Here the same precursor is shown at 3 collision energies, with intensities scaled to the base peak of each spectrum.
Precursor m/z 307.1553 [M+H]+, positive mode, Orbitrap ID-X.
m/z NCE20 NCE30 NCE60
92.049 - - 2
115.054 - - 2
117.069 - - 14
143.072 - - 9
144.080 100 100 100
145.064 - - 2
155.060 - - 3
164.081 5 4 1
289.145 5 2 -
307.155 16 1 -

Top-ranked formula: C18H18N4O
Proposed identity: 6-Cyclopropyl-N-[2-(1H-indol-3-yl)ethyl]pyrimidine-4-carboxamide
Can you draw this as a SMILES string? O=C(NCCc1c[nH]c2ccccc12)c1cc(C2CC2)ncn1
